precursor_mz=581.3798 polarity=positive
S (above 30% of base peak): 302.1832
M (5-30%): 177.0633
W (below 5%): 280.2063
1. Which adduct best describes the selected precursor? [2M+Na]+
2. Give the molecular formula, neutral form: C15H25N3O2
3. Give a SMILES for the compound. NC(=O)CC1(CNC(=O)N2CCCC(C3CC3)C2)CC1
4. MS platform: Bruker timsTOF Pro 2
5. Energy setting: 40 eV
6. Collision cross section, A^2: 239.6
